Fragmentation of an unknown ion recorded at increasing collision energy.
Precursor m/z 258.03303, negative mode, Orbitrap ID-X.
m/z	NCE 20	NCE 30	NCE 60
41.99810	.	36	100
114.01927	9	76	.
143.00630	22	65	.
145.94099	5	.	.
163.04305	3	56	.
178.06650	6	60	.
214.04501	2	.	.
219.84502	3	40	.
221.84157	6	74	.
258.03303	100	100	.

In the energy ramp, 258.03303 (C11H10ClFNO3-) starts as the base peak and 41.99810 (CNO-) ends as it.
1. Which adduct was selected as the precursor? [M-H]-
2. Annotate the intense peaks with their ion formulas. 178.06650 C10H9FNO-, 163.04305 C9H6FNO-, 143.00630 C7H5ClF-, 114.01927 C4H4NO3-, 41.99810 CNO-
3. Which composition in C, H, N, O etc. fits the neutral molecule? C11H11ClFNO3
4. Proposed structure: Cc1cc(C(=O)NC(C)C(=O)O)c(Cl)cc1F
